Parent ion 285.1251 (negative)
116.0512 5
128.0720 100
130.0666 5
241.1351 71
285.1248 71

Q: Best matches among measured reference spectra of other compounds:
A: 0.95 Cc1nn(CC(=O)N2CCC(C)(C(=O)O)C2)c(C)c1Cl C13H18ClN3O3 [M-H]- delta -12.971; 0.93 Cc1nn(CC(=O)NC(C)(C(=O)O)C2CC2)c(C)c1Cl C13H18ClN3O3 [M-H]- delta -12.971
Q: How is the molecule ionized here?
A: [M-H]-
Q: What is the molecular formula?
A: C16H18N2O3
Q: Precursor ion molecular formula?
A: C16H17N2O3-
Q: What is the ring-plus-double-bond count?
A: 9
Q: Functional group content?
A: carboxylic acid; amide; benzene ring; indole; piperidine
Q: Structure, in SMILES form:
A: C(=O)(O)C1CCCN(C(=O)Cn2ccc3ccccc32)C1
Q: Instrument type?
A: Bruker timsTOF Pro 2
Q: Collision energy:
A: stepped 20/40/60 eV
Q: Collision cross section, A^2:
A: 169.8
